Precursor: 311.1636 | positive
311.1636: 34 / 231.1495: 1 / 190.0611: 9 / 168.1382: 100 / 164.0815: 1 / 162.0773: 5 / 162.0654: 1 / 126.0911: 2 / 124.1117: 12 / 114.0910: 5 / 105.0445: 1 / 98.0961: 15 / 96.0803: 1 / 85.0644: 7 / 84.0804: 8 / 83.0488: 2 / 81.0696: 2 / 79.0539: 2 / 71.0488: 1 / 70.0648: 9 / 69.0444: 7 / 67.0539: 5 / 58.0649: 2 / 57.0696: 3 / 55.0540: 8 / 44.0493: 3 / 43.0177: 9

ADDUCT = [M+H]+
CANDIDATE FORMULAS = C10H20F2N6O3 (-0.6 ppm), C15H23ClN4O (+0.9 ppm), C14H23N4O2P (+1.5 ppm), C20H22O3 (-1.8 ppm), C12H24ClFN4O2 (-2.8 ppm); 16 CHNOPSFCl formulas within 5 ppm
FORMULA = C15H23ClN4O
GROUPS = tertiary amine; piperidine; pyrimidine; aryl chloride
SMILES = CN(c1ncc(Cl)cn1)C1CCN(CC2CCCO2)CC1
INSTRUMENT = Orbitrap ID-X
COLLISION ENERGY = merged NCE 20/30/60
